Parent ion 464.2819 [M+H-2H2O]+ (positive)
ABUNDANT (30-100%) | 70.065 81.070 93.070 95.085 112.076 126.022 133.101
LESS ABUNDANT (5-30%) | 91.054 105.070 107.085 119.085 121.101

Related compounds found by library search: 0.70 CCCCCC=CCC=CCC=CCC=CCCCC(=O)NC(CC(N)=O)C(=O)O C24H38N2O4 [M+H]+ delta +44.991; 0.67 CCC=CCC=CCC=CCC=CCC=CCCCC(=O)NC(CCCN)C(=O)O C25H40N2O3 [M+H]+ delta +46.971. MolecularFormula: C26H45NO6S. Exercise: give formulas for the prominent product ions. 126.022 C2H8NO3S+, 112.076 C6H10NO+, 95.085 C7H11+, 81.070 C6H9+, 70.065 C4H8N+. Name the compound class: Lipids and lipid-like molecules > Steroids and steroid derivatives > Bile acids, alcohols and derivatives. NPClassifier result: Terpenoids > Steroids. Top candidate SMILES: C12C(O)CC3CC(O)CCC3(C)C1CCC1(C)C(C(C)CCC(=O)NCCS(=O)(=O)O)CCC21. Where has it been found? Homo sapiens. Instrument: Orbitrap ID-X. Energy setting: NCE 60.
